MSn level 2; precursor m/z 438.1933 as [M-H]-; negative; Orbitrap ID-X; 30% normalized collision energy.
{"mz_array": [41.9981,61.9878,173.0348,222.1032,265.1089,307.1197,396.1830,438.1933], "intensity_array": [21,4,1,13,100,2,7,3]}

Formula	C26H25N5O2
Fragments	396.1830 C24H22N5O-; 265.1089 C15H13N4O-; 222.1032 C14H12N3-; 41.9981 CNO-
Neutral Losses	C2H2O (ketene) to 396.1830
Diagnostic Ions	41.9981 = cyanate
Smiles	CC(=O)N1CCC(NC(=O)c2cc(-c3ccccc3)nc3c2c(C)nn3C)c2ccccc21
